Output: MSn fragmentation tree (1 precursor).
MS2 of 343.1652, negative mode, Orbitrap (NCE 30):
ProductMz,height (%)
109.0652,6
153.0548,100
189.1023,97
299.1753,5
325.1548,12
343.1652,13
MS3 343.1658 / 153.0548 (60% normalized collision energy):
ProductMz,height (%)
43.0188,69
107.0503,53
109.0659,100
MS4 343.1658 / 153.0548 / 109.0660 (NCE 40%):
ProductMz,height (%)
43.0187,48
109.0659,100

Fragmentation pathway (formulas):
C19H23N2O4-, minus C11H14N2O gives C8H9O3-, minus CO2 gives C7H9O-
adduct	[M-H]-
formula	C19H24N2O4
smiles	Cc1c(NC(=O)C2CC2)cccc1NC(=O)C1CCCCC1C(=O)O
